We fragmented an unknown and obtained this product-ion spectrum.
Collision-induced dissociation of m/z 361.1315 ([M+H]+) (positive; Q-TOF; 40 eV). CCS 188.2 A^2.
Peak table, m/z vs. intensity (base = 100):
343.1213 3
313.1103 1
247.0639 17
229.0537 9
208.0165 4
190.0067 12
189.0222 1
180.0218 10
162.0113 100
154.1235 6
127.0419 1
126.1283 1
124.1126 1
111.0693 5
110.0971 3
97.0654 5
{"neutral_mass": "360.1241", "precursor_ion": "C19H22ClN2O3+", "fragments": "247.0639 C13H12ClN2O+, 229.0537 C13H10ClN2+, 190.0067 C10H5ClNO+, 162.0113 C9H5ClN+, 154.1235 C9H16NO+, 111.0693 C6H9NO+, 97.0654 C6H9O+", "formula": "C19H21ClN2O3", "rdbe": "10", "groups": "amide; benzene ring; pyridine; morpholine; aryl chloride", "smiles": "CC1CN(C(=O)c2ccc3ccc(Cl)cc3n2)CC2(CCOCC2)O1"}
